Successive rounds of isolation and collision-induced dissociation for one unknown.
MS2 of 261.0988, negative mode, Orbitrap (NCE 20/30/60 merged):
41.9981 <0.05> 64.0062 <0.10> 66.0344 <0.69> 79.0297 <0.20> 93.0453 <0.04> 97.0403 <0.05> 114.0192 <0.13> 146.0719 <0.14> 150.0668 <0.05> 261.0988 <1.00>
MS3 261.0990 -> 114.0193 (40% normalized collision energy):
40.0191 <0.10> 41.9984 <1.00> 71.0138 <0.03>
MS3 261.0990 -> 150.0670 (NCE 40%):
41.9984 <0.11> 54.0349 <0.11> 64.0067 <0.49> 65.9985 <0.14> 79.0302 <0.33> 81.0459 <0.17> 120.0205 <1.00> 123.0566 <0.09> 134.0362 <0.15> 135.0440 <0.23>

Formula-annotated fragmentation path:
C12H13N4O3- -(C8H9N3)-> C4H4NO3-
C12H13N4O3- -(C5H5NO2)-> C7H8N3O-
Selected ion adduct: [M-H]-. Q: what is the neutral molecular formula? C12H14N4O3. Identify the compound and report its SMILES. CC(NC(=O)c1cnn(C)c1-n1cccc1)C(=O)O. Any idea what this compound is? (2R)-2-{[1-methyl-5-(1H-pyrrol-1-yl)-1H-pyrazol-4-yl]formamido}propanoic acid.
